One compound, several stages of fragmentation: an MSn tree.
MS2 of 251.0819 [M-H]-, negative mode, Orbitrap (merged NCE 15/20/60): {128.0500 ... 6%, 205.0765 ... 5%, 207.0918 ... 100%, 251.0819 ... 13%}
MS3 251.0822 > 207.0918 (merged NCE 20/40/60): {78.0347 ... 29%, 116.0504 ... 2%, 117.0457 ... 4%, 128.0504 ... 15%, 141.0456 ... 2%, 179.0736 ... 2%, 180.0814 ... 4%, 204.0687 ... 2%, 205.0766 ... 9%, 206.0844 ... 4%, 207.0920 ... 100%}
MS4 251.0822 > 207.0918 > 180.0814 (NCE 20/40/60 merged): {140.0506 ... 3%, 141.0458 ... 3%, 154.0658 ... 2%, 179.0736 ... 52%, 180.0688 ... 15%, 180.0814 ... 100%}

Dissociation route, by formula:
C15H11N2O2- -(CO2)-> C14H11N2- -(CHN)-> C13H10N-
{"formula": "C15H12N2O2", "smiles": "O=C(O)c1cc2ccccc2n1Cc1ccncc1", "name": "1-[(pyridin-4-yl)methyl]-1H-indole-2-carboxylic acid"}
